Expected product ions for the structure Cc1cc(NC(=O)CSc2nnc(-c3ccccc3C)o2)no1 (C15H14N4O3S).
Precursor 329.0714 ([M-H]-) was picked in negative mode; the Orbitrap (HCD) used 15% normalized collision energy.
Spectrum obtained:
m/z 97.040 | height 8 | assignment C4H5N2O-
m/z 191.028 | height 25 | assignment C9H7N2OS-
m/z 255.089 | height 100
m/z 329.071 | height 9 | assignment C15H13N4O3S-
